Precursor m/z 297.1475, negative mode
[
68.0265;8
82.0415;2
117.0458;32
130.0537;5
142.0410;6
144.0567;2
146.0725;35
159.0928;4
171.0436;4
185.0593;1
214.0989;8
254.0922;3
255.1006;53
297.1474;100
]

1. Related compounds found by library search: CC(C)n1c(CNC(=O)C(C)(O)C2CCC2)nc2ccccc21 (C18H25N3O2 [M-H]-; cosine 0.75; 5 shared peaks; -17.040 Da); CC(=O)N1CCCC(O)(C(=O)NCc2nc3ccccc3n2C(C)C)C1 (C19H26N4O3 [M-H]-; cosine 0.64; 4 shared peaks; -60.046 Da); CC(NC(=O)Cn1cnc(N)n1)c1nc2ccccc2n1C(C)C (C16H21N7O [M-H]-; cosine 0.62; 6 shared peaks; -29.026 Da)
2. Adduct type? [M-H]-
3. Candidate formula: C15H18N6O
4. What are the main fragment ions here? 255.1006 C12H11N6O-, 146.0725 C8H8N3-, 117.0458 C7H5N2-
5. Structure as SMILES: CC(C)n1c(CNC(=O)Cn2cncn2)nc2ccccc21
6. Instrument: Bruker timsTOF Pro 2
7. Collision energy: 20/40/60 eV combined
8. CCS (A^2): 171.0
